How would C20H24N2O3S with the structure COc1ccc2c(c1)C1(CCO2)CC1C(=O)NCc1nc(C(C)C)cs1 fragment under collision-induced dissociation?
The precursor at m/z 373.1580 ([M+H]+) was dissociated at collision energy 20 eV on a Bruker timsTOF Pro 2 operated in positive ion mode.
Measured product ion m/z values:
# m/e,INTENSITY
140.0536,10
157.0803,17
189.0919,16
217.0866,78
249.1061,5
355.1486,9
373.1593,100
Collision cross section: 195.5
